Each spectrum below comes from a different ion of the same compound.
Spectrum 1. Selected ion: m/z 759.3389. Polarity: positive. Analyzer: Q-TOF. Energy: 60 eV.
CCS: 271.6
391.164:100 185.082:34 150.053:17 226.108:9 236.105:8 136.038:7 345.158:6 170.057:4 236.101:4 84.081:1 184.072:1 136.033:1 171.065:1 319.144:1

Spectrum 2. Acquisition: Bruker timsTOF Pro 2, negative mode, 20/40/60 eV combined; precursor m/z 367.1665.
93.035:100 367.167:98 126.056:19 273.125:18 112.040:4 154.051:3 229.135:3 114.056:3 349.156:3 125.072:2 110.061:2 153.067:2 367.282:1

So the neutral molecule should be 368.1748 from 759.3389 as [2M+Na]+; 368.1738 from 367.1665 as [M-H]-.
{"formula": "C21H24N2O4", "fragments": "from the [M-H]- precursor, 273.125 C15H17N2O3-; 154.051 C7H8NO3-; 126.056 C6H8NO2-; 112.040 C5H6NO2-; 93.035 C6H5O-", "smiles": "O=C(CN1CCCC1C(=O)O)NCc1ccccc1COc1ccccc1", "name": "(2R)-1-[({[2-(phenoxymethyl)phenyl]methyl}carbamoyl)methyl]pyrrolidine-2-carboxylic acid"}
